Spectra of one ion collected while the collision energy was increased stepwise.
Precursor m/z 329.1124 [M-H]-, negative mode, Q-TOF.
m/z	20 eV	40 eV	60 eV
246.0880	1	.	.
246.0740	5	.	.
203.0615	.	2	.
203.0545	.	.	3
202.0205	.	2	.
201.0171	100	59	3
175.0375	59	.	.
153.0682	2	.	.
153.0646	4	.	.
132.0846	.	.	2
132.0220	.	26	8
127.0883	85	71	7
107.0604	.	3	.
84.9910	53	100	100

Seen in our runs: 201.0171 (C9H4F3O2-) tops the low-energy scan, 84.9910 (CF3O-) tops the high-energy scan.
1. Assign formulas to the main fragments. 201.0171 C9H4F3O2-, 175.0375 C8H6F3O-, 132.0220 C8H4O2-, 127.0883 C6H11N2O-, 84.9910 CF3O-
2. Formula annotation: C15H17F3N2O3
3. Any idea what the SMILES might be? CN(CC(=O)NC1CC1)C(=O)Cc1ccc(OC(F)(F)F)cc1
